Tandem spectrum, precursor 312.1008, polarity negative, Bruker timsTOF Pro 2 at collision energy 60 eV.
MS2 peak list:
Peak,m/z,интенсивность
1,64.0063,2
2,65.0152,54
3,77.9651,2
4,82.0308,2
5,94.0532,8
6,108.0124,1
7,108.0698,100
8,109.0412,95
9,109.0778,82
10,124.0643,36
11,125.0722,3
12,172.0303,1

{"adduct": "[M-H]-", "formula": "C11H18F3N3O2S", "smiles": "CCN(CCC(F)(F)F)S(=O)(=O)c1c[nH]c(C(C)C)n1"}
